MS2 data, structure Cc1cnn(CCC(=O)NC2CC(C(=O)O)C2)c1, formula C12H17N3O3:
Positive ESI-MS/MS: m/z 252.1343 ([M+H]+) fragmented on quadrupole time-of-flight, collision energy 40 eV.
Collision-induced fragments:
#m/z | Height | annotation
69.035 | 2 | C4H5O+
70.066 | 14 | C4H8N+
71.050 | 14 | C4H7O+
80.050 | 5 | C5H6N+
81.034 | 5 | C5H5O+
83.061 | 100 | C4H7N2+
93.058 | 7 | C6H7N+
95.061 | 4 | C5H7N2+
96.045 | 2 | C5H6NO+
98.061 | 14 | C5H8NO+
99.045 | 21 | C5H7O2+
108.045 | 4 | C6H6NO+
108.081 | 3 | C7H10N+
116.071 | 3 | C5H10NO2+
124.076 | 3 | C7H10NO+
137.072 | 6 | C7H9N2O+
152.071 | 37 | C8H10NO2+
